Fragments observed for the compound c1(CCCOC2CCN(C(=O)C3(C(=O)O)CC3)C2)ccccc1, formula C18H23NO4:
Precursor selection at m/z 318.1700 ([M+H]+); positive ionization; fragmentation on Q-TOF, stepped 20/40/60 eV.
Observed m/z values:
strong (>30%): 91.055 300.160 318.170
medium (5-30%): 95.014 97.029 113.024 117.071 119.086 166.087 182.082 206.155 232.134
Collision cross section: 171.2
